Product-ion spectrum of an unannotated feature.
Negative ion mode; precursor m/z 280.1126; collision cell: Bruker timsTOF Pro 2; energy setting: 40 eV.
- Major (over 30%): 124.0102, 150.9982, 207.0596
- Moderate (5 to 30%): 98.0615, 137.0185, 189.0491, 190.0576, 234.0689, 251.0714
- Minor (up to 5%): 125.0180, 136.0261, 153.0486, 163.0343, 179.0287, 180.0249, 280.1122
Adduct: [M-H]-
Neutral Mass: 281.1198
Formula: C13H19N3O2S
Rdbe: 6
Smiles: CCSc1ccc(NC(=O)N2CCCC(O)C2)cn1
Name: N-[6-(ethylsulfanyl)pyridin-3-yl]-3-hydroxypiperidine-1-carboxamide
